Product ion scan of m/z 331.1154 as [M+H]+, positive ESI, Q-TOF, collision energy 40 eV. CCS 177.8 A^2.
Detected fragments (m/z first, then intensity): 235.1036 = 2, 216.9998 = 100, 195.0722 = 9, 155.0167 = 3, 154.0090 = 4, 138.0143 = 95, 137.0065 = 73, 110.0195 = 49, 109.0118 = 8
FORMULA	C14H22N2O3S2
SMILES	Cc1sc(C(=O)N2CC(C)NC(C)C2)cc1CS(C)(=O)=O
NAME	1-[4-(methanesulfonylmethyl)-5-methylthiophene-2-carbonyl]-3,5-dimethylpiperazine
